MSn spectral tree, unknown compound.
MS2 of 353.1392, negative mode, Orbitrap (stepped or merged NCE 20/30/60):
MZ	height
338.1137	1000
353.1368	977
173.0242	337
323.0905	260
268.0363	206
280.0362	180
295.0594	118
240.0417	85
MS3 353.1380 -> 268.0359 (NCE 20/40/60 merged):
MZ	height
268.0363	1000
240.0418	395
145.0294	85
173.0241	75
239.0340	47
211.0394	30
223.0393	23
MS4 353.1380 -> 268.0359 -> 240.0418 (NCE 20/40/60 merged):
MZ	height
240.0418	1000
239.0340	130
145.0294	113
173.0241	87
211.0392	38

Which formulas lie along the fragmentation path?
C21H21O5- -(C6H13)-> C15H8O5- -(CO)-> C14H8O4-
How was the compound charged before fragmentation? [M-H]-. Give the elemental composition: C21H22O5. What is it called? Gancaonin I. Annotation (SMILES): COc1cc2oc(-c3ccc(O)cc3O)cc2c(OC)c1CC=C(C)C.
